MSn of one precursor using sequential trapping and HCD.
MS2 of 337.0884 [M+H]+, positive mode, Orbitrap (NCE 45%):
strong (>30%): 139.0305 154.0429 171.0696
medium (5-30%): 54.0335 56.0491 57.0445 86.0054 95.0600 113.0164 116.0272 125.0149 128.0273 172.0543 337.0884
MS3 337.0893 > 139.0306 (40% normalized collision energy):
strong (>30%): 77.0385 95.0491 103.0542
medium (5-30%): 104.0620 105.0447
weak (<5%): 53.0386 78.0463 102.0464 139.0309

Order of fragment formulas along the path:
C15H18ClN4OS+ -(C7H10N4OS)-> C8H8Cl+
Question: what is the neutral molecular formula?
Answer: C15H17ClN4OS
Question: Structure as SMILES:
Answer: Cc1nnc(N2CC(NC(=O)CCc3cccc(Cl)c3)C2)s1
